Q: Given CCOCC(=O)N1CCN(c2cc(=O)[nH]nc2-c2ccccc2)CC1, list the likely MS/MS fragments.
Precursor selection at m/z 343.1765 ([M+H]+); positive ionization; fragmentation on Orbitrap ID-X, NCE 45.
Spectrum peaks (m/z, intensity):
STRONG, > 30 %: [58.0652 [C3H8N+]; 59.0492 [C3H7O+]; 72.0809 [C4H10N+]; 121.0288; 214.0989; 257.1414 [C14H17N4O+]; 315.1474 [C16H19N4O3+]; 343.1784 [C18H23N4O3+]]
MEDIUM, 5–30 %: [70.0653 [C4H8N+]; 98.0840 [C5H10N2+]; 156.1025 [C8H14NO2+]; 212.0832; 226.0990 [C13H12N3O+]; 269.1417 [C15H17N4O+]; 285.1716 [C16H21N4O+]]
